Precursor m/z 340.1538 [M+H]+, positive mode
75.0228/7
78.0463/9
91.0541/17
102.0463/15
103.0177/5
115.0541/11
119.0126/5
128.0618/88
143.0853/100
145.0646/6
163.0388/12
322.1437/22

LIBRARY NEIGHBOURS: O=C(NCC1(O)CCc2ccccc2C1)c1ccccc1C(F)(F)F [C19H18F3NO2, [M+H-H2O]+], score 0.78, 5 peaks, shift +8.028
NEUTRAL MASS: 339.1471
FORMULA: C20H21NO4
SMILES: COC(=O)c1ccc(C(=O)NCC2(O)CCc3ccccc3C2)cc1
INSTRUMENT: Orbitrap ID-X, MSn scans merged into one pseudo-MS2
COLLISION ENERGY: stepped or merged NCE 15/20/40/60
